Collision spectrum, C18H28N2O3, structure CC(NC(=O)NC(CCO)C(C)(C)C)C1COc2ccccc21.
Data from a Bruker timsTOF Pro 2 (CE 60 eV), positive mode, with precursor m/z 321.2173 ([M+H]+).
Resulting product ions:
strong (>30%): 91.0544 [C7H7+]
medium (5-30%): 69.0700 [C5H9+] 107.0508 [C7H7O+] 147.0826 [C10H11O+]
weak (<5%): 97.1006 [C7H13+] 119.0846 132.0561
CCS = 171.8
